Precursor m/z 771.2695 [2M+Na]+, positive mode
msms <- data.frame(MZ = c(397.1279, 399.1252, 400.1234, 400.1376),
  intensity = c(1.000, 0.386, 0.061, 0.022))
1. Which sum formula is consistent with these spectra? C20H23ClN2O3
2. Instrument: Bruker timsTOF Pro 2
3. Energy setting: 40 eV
4. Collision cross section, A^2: 267.9
